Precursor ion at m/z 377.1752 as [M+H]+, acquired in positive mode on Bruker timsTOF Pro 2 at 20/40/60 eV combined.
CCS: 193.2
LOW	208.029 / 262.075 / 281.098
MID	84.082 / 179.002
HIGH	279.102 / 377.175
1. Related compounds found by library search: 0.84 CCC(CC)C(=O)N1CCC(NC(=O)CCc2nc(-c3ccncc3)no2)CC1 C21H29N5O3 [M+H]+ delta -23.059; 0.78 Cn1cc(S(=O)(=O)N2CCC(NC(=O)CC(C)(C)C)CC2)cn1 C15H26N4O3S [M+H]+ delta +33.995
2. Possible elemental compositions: C16H26ClFN4O3 (+0.5 ppm), C21H25FO5 (-1.8 ppm), C19H25ClN4O2 (+3.5 ppm), C14H30FO8P (+4.5 ppm), C15H23F3N6S (+5.9 ppm); 92 CHNOPSFCl formulas within 10 ppm
3. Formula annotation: C19H25ClN4O2
4. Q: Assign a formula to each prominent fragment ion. 279.102 C13H16ClN4O+; 262.075 C13H13ClN3O+; 179.002 C8H4ClN2O+; 84.082 C5H10N+
5. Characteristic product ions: 84.082 = tetrahydropyridinium (piperidine type)
6. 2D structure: CCC(CC)C(=O)N1CCC(NC(=O)c2n[nH]c3ccc(Cl)cc23)CC1
